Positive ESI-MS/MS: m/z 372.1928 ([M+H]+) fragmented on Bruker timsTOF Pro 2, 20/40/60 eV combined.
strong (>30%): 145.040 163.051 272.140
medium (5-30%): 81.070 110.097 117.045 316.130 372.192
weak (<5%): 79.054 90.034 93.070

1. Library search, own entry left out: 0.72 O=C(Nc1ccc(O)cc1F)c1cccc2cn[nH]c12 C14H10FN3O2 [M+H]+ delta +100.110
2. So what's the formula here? C20H25N3O4
3. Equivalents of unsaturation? 10
4. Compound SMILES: CC(C)(C)OC(=O)N1CC2CCC(OC(=O)c3cn4ccccc4n3)C2C1
